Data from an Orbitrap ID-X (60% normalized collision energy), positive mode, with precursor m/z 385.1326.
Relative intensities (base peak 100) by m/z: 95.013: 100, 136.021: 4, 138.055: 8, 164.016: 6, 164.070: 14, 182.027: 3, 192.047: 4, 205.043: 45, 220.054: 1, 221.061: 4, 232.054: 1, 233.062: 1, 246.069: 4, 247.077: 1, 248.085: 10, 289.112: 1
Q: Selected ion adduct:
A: [M+H]+
Q: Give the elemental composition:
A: C19H20N4O3S
Q: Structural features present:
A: amide, aniline nitrogen, piperazine, furan, thiophene, pyrimidine
Q: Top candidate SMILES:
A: Cn1c(N2CCN(C(=O)c3ccco3)CC2)nc2sc3c(c2c1=O)CCC3
